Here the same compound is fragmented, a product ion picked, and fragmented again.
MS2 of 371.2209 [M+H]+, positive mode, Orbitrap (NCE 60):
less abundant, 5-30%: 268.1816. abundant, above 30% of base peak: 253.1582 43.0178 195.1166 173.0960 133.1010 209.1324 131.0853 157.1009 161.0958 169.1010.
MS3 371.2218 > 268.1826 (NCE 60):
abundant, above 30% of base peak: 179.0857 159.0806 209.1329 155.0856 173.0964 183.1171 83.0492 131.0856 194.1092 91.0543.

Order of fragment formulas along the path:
C23H31O4+ -(C4H7O3)-> C19H24O+
{"formula": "C23H30O4", "class": "Pregnane steroids", "name": "Nomegestrol acetate", "smiles": "CC(=O)OC1(C(C)=O)CCC2C3C=C(C)C4=CC(=O)CCC4C3CCC21C"}
